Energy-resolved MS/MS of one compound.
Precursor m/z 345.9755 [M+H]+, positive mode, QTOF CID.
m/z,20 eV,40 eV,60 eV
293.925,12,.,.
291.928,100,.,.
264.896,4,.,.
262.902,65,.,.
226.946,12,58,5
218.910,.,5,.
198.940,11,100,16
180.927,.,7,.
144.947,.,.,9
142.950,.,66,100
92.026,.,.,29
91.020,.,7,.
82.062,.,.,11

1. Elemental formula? C12H12BrNO4S
2. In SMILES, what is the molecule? O=C(O)c1ccc(S(=O)(=O)N2CC=CCC2)cc1Br
